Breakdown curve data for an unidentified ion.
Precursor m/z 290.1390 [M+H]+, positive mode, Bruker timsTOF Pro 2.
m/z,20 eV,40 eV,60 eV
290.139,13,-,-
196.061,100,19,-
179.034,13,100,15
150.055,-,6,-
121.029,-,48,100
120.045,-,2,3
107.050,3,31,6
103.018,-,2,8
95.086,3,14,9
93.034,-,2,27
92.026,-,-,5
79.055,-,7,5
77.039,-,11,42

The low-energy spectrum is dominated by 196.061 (C9H10NO4+), the high-energy spectrum by 121.029 (C7H5O2+).
Which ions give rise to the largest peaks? 196.061 C9H10NO4+, 179.034 C9H7O4+, 121.029 C7H5O2+, 107.050 C7H7O+, 95.086 C7H11+, 93.034 C6H5O+, 77.039 C6H5+. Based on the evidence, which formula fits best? C16H19NO4. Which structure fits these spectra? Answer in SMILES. CC1(NC(=O)c2ccc(OCC(=O)O)cc2)CC=CCC1. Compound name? 2-{4-[(1-methylcyclohex-3-en-1-yl)carbamoyl]phenoxy}acetic acid.
